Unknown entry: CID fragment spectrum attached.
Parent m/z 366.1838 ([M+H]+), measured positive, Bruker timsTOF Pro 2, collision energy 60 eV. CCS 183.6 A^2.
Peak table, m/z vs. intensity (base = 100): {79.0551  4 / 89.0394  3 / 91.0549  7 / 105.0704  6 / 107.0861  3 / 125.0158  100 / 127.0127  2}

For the [M+H]+ case the neutral comes to 366.1838 - 1.0073 = 365.1765 Da.
Taking C20H28ClNO3 from the 55 candidates at 10 ppm (+2.1 ppm error, RDBE 7).
Explaining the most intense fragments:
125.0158 C7H6Cl+, loss of C13H23NO3; chlorobenzyl
107.0861 C8H11+, loss of C12H18ClNO3
105.0704 C8H9+, loss of C12H20ClNO3
91.0549 C7H7+, loss of C13H22ClNO3; benzyl/tropylium
89.0394 C7H5+, loss of C13H24ClNO3
79.0551 C6H7+, loss of C14H22ClNO3
Verdict: C1(O)C(CNC(=O)C(C)Cc2ccccc2Cl)CCC12CCOCC2 (formula C20H28ClNO3).
